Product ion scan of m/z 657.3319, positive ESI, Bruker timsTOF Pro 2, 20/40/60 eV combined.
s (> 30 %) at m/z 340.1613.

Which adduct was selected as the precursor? [2M+Na]+. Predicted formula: C15H22F3N3O.
